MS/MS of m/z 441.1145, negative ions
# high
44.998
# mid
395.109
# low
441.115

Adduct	[M+HCOO]-
Neutral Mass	396.1165
Formula	C18H19ClF2N4O2
Smiles	C(=O)(c1cn(C)nc1C(F)F)N1CCN(C(=O)Cc2ccc(Cl)cc2)CC1
Instrument	Orbitrap ID-X
Collision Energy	NCE 15
